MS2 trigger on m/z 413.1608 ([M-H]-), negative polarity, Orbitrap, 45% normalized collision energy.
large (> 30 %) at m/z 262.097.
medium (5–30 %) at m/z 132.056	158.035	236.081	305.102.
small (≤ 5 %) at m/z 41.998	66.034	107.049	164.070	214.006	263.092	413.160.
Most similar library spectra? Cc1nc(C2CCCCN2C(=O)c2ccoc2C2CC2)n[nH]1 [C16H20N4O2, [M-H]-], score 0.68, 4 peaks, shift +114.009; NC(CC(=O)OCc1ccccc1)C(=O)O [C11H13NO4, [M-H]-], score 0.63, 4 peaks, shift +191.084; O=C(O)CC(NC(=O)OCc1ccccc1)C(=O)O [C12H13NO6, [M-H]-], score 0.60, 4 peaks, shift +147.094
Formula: C24H22N4O3
Translate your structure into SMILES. CC(NC(=O)OCc1ccccc1)c1ccc(C(=O)Nc2ccnc3[nH]ccc23)cc1
